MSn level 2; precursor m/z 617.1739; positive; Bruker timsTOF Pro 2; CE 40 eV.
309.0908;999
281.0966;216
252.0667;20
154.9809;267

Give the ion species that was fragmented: [2M+H]+. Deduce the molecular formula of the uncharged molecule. C14H16N2O4S. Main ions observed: 154.9809 C6H3O3S+. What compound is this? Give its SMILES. O=C1CN(C(=O)c2ccc(C(=O)O)s2)C2CCCCC2N1. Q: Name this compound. 5-(3-oxo-decahydroquinoxaline-1-carbonyl)thiophene-2-carboxylic acid.
